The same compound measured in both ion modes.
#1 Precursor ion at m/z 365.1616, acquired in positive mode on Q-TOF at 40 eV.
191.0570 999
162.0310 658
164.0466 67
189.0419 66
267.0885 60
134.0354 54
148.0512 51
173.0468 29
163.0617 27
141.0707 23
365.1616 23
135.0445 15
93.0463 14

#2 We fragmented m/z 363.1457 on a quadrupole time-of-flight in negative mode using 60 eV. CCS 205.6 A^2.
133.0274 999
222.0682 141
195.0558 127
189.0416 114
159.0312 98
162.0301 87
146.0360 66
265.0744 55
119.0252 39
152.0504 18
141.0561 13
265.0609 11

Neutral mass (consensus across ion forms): 364.1543 from 365.1616 as [M+H]+, 364.1530 from 363.1457 as [M-H]-
Question: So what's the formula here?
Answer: C20H20N4O3
Question: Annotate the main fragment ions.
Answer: from the [M-H]- precursor, 265.0744 C14H9N4O2-; 189.0416 C8H5N4O2-; 162.0301 C7H4N3O2-; 159.0312 C7H3N4O-; 146.0360 C7H4N3O-
Question: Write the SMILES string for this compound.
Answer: O=C(c1cnc2[nH]c(=O)[nH]c2c1)N1CC2(CCOCC2)C1c1ccccc1
Question: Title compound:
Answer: 6-{1-phenyl-7-oxa-2-azaspiro[3.5]nonane-2-carbonyl}-1H,2H,3H-imidazo[4,5-b]pyridin-2-one
